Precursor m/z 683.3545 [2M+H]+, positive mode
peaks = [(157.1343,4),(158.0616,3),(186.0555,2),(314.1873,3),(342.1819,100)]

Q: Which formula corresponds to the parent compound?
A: C19H23N3O3
Q: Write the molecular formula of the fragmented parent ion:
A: C38H47N6O6+
Q: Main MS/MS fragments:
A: 342.1819 C19H24N3O3+; 157.1343 C8H17N2O+
Q: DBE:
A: 10
Q: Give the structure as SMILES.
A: CC(C)CC1C(=O)NCCN1C(=O)Cc1cc2ccccc2c(=O)[nH]1
Q: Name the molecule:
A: 3-{2-[2-(2-methylpropyl)-3-oxopiperazin-1-yl]-2-oxoethyl}-1,2-dihydroisoquinolin-1-one
Q: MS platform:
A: Bruker timsTOF Pro 2
Q: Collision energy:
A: 40 eV
Q: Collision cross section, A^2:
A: 244.6
